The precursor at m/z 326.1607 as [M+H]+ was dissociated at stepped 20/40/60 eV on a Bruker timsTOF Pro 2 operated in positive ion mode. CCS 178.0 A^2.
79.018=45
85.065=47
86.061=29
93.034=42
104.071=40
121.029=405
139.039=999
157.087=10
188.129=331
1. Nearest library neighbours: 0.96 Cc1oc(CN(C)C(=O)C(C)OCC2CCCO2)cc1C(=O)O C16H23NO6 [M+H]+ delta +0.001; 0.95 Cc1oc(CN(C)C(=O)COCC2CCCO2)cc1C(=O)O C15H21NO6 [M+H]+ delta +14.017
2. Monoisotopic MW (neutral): 325.1525
3. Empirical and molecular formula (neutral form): C16H23NO6
4. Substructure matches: carboxylic acid, amide, furan
5. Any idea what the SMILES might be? Cc1oc(CN(C)C(=O)CCOCC2CCCO2)cc1C(=O)O
